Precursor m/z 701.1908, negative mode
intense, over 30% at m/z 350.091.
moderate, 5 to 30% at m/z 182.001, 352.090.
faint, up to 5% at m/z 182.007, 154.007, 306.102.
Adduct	[2M-H]-
Neutral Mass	351.0986
Formula	C16H18ClN3O4
Precursor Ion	C32H35Cl2N6O8-
Fragments	350.091 C16H17ClN3O4-; 182.001 C8H5ClNO2-
Smiles	c1(=O)oc2cc(Cl)ccc2n1CC(=O)NC1CCN(C(C)=O)CC1
Name	N-(1-acetylpiperidin-4-yl)-2-(6-chloro-2-oxo-2,3-dihydro-1,3-benzoxazol-3-yl)acetamide
Instrument	Bruker timsTOF Pro 2
Collision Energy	40 eV
Ccs	253.7
